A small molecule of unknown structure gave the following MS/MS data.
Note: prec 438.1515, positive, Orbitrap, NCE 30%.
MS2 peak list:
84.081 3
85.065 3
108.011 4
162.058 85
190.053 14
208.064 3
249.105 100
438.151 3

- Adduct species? [M+H]+
- Give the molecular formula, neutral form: C20H27N3O4S2
- Tentative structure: Cc1cccc2sc(N(CC3CCCO3)C(=O)C3CCN(S(C)(=O)=O)CC3)nc12
